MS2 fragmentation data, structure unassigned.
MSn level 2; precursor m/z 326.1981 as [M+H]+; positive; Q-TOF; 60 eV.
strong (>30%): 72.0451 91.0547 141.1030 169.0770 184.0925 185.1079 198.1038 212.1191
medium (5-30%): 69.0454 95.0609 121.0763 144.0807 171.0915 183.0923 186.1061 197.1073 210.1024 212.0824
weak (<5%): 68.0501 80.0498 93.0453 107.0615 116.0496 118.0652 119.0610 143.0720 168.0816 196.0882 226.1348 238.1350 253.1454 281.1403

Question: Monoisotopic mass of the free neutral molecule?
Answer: 325.1903
Question: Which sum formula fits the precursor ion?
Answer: C18H24N5O+
Question: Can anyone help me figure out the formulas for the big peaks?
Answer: 212.1191 C13H14N3+, 198.1038 C12H12N3+, 183.0923 C12H11N2+, 169.0770 C11H9N2+, 141.1030 C7H13N2O+, 95.0609 C5H7N2+, 91.0547 C7H7+, 72.0451 C3H6NO+
Question: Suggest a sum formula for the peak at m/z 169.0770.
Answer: C11H9N2+
Question: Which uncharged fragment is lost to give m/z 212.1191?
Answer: C5H10N2O
Question: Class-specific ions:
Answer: 91.0547 = benzyl/tropylium
Question: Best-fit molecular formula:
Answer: C18H23N5O
Question: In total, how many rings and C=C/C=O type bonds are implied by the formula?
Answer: 10
Question: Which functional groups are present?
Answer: aniline nitrogen; urea; benzene ring; piperazine; pyrimidine
Question: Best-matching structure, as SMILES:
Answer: CN(C)C(=O)N1CCN(c2ccnc(Cc3ccccc3)n2)CC1
Question: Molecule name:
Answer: 4-(2-benzylpyrimidin-4-yl)-N,N-dimethylpiperazine-1-carboxamide
